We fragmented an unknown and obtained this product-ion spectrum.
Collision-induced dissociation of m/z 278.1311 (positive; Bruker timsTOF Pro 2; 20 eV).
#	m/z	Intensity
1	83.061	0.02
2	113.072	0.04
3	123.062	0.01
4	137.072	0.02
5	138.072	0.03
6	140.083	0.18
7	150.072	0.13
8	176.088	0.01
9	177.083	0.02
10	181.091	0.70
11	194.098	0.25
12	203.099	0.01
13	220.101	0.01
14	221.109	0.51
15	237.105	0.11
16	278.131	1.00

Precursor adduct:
[M+H]+
Which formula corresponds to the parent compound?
C14H16FN3O2
Best-matching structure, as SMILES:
Cc1nonc1CN1CCOC(c2cccc(F)c2)C1
What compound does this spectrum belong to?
2-(3-fluorophenyl)-4-[(4-methyl-1,2,5-oxadiazol-3-yl)methyl]morpholine
